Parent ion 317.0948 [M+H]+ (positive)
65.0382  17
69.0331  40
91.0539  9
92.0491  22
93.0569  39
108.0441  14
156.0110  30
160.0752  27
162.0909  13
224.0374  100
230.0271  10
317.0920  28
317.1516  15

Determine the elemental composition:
C16H16N2O3S
Give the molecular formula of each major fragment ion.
224.0374 C10H10NO3S+; 160.0752 C10H10NO+; 156.0110 C6H6NO2S+; 93.0569 C6H7N+; 69.0331 C4H5O+
For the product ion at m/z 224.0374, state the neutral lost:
C6H7N
Total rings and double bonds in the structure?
10
Suggested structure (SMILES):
O=C(Nc1ccc(S(=O)(=O)Nc2ccccc2)cc1)C1CC1
Annotated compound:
N-[4-(anilinosulfonyl)phenyl]cyclopropanecarboxamide
Instrument:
Orbitrap ID-X
Which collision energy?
merged NCE 20/30/60
